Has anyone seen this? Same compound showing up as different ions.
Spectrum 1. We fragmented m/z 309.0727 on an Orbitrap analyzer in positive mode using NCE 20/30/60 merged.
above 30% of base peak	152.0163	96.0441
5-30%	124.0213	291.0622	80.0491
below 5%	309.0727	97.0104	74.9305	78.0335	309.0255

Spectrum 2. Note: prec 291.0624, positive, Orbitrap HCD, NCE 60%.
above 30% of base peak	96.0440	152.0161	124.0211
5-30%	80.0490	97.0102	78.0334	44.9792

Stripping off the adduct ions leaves 308.0654 from 309.0727 as [M+H]+; 308.0657 from 291.0624 as [M+H-H2O]+.
Q: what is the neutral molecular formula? C14H16N2O2S2. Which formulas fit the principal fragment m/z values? from the [M+H]+ precursor, 291.0622 C14H15N2OS2+, 152.0163 C7H6NOS+, 124.0213 C6H6NS+, 97.0104 C5H5S+, 80.0491 C5H6N+. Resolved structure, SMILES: CSc1ncccc1C(=O)NCC(C)(O)c1cccs1.
